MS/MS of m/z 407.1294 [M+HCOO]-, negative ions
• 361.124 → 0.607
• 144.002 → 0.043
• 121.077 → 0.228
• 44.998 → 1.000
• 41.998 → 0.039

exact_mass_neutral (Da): 362.1310. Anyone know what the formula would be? C18H20ClFN4O. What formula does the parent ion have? C19H21ClFN4O3-. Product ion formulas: 361.124 C18H19ClFN4O-, 144.002 C6H4ClFN-, 121.077 C7H9N2-, 41.998 CNO-. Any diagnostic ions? 41.998 = cyanate. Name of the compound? N-[1-(4-chloro-3-fluorophenyl)pyrrolidin-3-yl]-5-cyclopropyl-1-methyl-1H-pyrazole-4-carboxamide. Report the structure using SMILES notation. Cn1ncc(C(=O)NC2CCN(c3ccc(Cl)c(F)c3)C2)c1C1CC1. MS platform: Orbitrap ID-X, MSn scans merged into one pseudo-MS2. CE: stepped or merged NCE 15/20/40/60.
